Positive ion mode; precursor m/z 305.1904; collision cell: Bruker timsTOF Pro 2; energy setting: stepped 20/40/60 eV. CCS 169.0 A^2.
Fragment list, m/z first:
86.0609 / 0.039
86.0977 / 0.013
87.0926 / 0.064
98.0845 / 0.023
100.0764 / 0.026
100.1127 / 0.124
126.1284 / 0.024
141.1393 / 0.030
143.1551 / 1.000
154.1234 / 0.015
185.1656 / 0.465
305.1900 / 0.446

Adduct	[M+H]+
Neutral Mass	304.1821
Precursor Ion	C14H29N2O3S+
Fragments	185.1656 C10H21N2O+; 143.1551 C8H19N2+; 100.1127 C6H14N+; 87.0926 C4H11N2+; 86.0609 C4H8NO+
Formula	C14H28N2O3S
Rdbe	2
Groups	amide; tertiary amine; piperazine
Smiles	CC(C)C1CN(C)CCN1C(=O)CS(=O)(=O)C(C)(C)C
